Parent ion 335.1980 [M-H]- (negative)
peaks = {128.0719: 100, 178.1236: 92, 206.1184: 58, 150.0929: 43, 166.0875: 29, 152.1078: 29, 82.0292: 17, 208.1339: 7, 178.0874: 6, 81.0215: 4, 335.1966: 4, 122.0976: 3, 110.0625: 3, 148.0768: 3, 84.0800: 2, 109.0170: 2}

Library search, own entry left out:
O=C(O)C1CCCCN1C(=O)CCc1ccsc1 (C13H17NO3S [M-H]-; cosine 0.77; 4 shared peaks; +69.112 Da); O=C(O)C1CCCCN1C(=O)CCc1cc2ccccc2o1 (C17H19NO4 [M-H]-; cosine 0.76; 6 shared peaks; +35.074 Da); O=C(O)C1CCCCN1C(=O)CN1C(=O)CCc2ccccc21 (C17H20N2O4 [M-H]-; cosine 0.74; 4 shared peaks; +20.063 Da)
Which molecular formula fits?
C18H28N2O4
Which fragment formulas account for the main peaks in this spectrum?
206.1184 C12H16NO2-, 178.1236 C11H16NO-, 128.0719 C6H10NO2-
Tentative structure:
O=C(O)C1CCCCN1C(=O)C1CC(=O)N(C2CCCCCC2)C1
Instrument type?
Bruker timsTOF Pro 2
Energy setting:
40 eV
CCS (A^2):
187.5
